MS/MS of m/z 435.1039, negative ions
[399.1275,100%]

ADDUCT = [M+Cl]-
NEUTRAL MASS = 400.1347
FORMULA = C20H18F2N4O3
NAME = N-(2,4-DIFLUOROPHENYL)-2-[3-(MORPHOLINE-4-CARBONYL)-1H-INDAZOL-1-YL]ACETAMIDE
SMILES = O=C(Cn1nc(C(=O)N2CCOCC2)c2ccccc21)Nc1ccc(F)cc1F
INSTRUMENT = Orbitrap ID-X
COLLISION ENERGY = 15% (normalized)
